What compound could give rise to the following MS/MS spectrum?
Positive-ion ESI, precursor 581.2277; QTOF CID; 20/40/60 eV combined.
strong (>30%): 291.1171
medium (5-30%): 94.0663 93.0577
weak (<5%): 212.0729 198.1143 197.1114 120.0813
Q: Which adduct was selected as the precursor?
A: [2M+H]+
Q: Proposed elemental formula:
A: C15H18N2O2S
Q: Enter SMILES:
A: CCS(=O)(=O)c1ccc(N(C)Cc2cccnc2)cc1
